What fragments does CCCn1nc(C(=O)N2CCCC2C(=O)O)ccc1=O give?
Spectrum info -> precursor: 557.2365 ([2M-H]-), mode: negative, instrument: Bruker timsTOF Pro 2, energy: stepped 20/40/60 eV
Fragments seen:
above 30% of base peak	278.1142
5-30%	232.1074
below 5%	92.0515; 93.0486; 121.0423; 137.0732; 149.0720; 234.1229
